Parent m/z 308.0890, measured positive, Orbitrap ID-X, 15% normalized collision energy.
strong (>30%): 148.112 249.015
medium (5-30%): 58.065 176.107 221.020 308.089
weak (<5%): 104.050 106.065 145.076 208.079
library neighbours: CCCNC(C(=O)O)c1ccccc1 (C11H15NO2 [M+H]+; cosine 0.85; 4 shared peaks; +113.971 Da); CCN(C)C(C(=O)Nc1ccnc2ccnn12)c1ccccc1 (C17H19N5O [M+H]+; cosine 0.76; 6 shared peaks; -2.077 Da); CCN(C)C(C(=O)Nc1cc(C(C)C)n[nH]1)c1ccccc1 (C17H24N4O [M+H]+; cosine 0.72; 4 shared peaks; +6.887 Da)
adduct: [M+H]+
formula: C14H17N3OS2
groups: amide, thioether, benzene ring
smiles: Cc1nnc(SC(C(=O)NC(C)C)c2ccccc2)s1
